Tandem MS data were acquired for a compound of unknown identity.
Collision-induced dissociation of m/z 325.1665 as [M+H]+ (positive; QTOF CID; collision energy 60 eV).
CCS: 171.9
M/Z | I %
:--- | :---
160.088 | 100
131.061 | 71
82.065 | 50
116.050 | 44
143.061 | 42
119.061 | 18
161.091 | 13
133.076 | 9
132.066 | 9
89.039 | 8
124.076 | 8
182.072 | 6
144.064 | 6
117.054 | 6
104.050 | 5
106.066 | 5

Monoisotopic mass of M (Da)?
324.1586
Composition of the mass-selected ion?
C18H21N4O2+
Fragment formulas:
160.088 C9H10N3+, 143.061 C9H7N2+, 131.061 C8H7N2+, 116.050 C8H6N+, 82.065 C5H8N+
Give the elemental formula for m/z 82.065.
C5H8N+
What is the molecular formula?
C18H20N4O2
Contained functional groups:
amide, benzene ring, imidazole
Which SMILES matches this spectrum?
Cc1noc(C)c1C(C)CC(=O)Nc1ccccc1-c1ncc[nH]1
Which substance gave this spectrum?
3-(3,5-dimethyl-1,2-oxazol-4-yl)-N-[2-(1H-imidazol-2-yl)phenyl]butanamide
